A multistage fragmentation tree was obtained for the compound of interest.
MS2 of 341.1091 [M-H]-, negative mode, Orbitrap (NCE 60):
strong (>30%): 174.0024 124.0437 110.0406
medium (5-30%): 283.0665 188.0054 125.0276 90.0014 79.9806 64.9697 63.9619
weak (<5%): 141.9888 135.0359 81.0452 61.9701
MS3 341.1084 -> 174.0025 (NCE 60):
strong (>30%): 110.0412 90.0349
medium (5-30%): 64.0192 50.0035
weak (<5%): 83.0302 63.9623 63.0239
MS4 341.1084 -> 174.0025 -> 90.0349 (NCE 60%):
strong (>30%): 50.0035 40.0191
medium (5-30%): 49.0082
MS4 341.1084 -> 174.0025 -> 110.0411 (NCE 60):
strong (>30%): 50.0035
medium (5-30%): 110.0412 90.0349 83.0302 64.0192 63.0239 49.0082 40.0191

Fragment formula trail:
C14H18FN4O3S- -(C5H14FN3O2)-> C9H4NOS- -(C3OS)-> C6H4N-
1. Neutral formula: C14H19FN4O3S
2. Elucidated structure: CC(CO)NS(=O)(=O)c1cc(F)ccc1NCc1ccn(C)n1
